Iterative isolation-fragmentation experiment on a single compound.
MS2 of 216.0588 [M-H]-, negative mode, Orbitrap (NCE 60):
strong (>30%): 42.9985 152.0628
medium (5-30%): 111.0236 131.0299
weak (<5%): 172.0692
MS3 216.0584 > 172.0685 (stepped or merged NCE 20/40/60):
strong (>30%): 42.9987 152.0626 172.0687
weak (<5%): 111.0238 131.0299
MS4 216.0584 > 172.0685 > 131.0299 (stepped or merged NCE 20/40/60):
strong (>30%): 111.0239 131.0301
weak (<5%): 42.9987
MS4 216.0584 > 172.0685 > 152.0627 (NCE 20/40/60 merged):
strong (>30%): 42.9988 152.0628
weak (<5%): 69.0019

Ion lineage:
C8H8F2N3O2- -(CO2)-> C7H8F2N3- -(C3H5)-> C4H3F2N3-
C8H8F2N3O2- -(CO2)-> C7H8F2N3- -(FH)-> C7H7FN3-
{"formula": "C8H9F2N3O2", "smiles": "O=C(O)C1CCc2nnc(C(F)F)n2C1"}
